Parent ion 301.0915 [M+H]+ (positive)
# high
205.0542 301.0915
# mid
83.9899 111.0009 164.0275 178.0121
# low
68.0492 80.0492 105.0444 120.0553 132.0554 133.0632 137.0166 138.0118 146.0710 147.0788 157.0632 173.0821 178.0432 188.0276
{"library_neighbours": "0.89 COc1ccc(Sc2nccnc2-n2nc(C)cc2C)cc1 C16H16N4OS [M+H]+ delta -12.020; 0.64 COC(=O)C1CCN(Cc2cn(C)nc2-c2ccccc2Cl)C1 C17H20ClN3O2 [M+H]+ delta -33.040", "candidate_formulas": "C15H13FN4S (-0.9 ppm), C13H16O8 (-1.0 ppm), C13H15F2N2O2P (+1.0 ppm); 24 CHNOPSFCl formulas within 5 ppm", "formula": "C15H13FN4S", "fragments": "205.0542 C9H9N4S+; 173.0821 C9H9N4+; 111.0009 C4H3N2S+", "rdbe": "11", "smiles": "Cc1cc(C)n(-c2nccnc2Sc2ccccc2F)n1", "instrument": "Orbitrap ID-X", "collision_energy": "merged NCE 20/45/60"}
